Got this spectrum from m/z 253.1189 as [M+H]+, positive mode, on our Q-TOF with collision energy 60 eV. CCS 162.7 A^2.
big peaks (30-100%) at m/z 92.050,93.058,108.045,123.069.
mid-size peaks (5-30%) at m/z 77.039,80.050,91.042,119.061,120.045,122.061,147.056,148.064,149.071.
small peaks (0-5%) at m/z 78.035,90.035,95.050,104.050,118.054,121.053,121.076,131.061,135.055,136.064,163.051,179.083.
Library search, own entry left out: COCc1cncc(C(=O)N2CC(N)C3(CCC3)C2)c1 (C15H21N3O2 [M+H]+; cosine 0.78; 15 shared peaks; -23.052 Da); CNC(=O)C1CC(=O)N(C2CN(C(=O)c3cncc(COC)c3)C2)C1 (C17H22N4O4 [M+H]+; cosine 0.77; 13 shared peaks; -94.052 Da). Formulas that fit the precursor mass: C12H16N2O4 (+2.4 ppm), C10H18F2N2OS (+3.3 ppm), C7H17ClN6O2 (+5.8 ppm); 14 CHNOPSFCl formulas within 10 ppm. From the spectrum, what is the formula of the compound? C12H16N2O4. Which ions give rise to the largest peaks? 123.069 C7H9NO+, 122.061 C7H8NO+, 108.045 C6H6NO+, 93.058 C6H7N+, 92.050 C6H6N+. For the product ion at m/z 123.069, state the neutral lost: C5H8NO3. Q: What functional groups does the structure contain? carboxylic acid, amide, methoxy, pyridine. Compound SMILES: COCc1cncc(C(=O)NCC(C)C(=O)O)c1.
